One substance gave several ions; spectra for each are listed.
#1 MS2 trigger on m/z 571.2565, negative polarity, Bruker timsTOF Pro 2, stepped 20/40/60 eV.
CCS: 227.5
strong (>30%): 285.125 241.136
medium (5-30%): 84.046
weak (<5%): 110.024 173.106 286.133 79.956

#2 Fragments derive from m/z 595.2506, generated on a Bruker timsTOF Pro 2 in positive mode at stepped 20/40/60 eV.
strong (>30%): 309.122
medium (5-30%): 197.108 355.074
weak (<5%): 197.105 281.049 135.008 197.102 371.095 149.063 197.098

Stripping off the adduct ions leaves 286.1319 from 571.2565 as [2M-H]-; 286.1307 from 595.2506 as [2M+Na]+.
1. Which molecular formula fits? C16H18N2O3
2. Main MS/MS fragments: from the [2M-H]- precursor, 285.125 C16H17N2O3-, 241.136 C15H17N2O-, 110.024 C5H4NO2-, 84.046 C4H6NO-
3. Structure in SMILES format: Cc1cccc2[nH]cc(CCNC(=O)C3CC3C(=O)O)c12
